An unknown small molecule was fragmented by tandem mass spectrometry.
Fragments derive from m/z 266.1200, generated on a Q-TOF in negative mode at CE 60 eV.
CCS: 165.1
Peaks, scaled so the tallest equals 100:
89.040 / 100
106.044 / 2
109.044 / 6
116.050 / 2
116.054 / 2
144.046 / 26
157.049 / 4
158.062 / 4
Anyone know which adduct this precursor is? [M-H]-. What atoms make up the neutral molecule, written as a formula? C14H18FNO3. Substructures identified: carboxylic acid; amide; benzene ring; aryl fluoride. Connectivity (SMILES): CCC(C)N(CC(=O)O)C(=O)c1ccc(C)cc1F.
